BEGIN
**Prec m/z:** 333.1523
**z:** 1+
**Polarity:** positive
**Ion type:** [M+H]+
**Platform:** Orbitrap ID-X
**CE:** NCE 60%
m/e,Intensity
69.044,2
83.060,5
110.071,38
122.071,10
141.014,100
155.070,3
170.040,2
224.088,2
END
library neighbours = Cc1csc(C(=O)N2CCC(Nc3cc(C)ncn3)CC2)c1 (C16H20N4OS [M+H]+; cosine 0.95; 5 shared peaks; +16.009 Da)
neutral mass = 332.1449
candidate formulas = C17H18F2N4O (+0.5 ppm), C13H23F3O6 (+1.1 ppm), C9H22F2N6O3S (+2.4 ppm), C14H19F3N4O2 (-3.0 ppm), C15H23F2N2O2P (-4.5 ppm); 24 CHNOPSFCl formulas within 5 ppm
formula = C17H18F2N4O
groups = amide; benzene ring; piperidine; pyrimidine; aryl fluoride
smiles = Cc1cc(NC2CCN(C(=O)c3c(F)cccc3F)CC2)ncn1
